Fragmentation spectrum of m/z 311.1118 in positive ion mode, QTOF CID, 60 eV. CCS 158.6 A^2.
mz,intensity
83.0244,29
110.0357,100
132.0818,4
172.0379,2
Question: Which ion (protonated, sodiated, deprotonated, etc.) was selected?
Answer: [M+H]+
Question: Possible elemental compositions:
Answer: C14H13F3N4O (+1.2 ppm), C12H18F3N2O2P (-4.1 ppm), C16H14N4O3 (-6.7 ppm), C9H20ClN6O2P (-9.2 ppm); 50 CHNOPSFCl formulas within 10 ppm
Question: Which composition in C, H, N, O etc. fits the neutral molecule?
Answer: C14H13F3N4O
Question: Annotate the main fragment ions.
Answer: 110.0357 C4H4N3O+
Question: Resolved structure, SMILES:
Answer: Cn1cnc(C(=O)N2CCC(C(F)(F)F)c3ccccc32)n1
